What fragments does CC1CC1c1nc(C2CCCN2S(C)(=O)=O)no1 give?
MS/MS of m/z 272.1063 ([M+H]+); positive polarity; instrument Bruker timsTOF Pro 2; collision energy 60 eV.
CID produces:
# ABUNDANT, 30-100%
70.066
# LESS ABUNDANT, 5-30%
68.050,78.986,148.044
# LOW ABUNDANCE, 0-5%
82.066,84.082
Collision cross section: 157.8
